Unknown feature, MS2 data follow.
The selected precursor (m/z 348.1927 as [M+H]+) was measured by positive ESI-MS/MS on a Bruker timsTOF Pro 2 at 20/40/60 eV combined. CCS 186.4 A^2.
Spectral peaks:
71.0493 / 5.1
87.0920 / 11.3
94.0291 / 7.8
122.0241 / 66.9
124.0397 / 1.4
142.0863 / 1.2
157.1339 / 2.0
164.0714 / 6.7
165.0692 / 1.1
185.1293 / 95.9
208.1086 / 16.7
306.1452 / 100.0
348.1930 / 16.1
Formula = C18H25N3O4
Smiles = CC(C)Oc1ccc(C(=O)N2CCN(C(=O)C3CCCO3)CC2)cn1
